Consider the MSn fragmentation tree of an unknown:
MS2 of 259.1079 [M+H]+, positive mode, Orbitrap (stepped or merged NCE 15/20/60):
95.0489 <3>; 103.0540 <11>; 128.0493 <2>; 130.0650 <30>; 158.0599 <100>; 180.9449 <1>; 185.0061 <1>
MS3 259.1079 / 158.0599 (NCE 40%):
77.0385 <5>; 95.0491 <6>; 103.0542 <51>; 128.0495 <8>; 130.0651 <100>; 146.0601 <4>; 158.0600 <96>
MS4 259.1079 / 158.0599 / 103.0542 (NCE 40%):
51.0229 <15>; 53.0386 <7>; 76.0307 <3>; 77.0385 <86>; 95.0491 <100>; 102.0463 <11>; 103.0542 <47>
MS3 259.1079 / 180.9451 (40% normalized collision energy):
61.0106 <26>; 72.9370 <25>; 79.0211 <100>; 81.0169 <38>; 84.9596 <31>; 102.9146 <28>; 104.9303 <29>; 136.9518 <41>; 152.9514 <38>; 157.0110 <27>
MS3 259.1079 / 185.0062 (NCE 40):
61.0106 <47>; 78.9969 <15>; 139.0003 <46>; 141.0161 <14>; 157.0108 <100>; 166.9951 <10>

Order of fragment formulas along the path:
C14H15N2O3+, minus C4H7NO2 gives C10H8NO+, minus C2HNO gives C8H7+
Question: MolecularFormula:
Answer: C14H14N2O3
Question: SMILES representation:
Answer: Cn1cc(C(=O)NC2(C(=O)O)CC2)c2ccccc21
